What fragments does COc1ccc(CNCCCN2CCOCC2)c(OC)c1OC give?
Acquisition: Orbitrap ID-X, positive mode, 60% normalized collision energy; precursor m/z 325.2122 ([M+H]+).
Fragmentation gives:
- tall (over 30%): 166.0623 [C9H10O3+]
- medium (5 to 30%): 136.0516 [C8H8O2+]; 181.0858 [C10H13O3+]; 91.0539 [C7H7+]; 151.0388 [C8H7O3+]; 165.0545 [C9H9O3+]
- short (up to 5%): 123.0801 [C8H11O+]; 135.0438 [C8H7O2+]
